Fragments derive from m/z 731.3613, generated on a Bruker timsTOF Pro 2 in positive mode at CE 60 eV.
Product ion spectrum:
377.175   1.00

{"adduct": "[2M+Na]+", "formula": "C20H23FN4O", "rdbe": "11"}
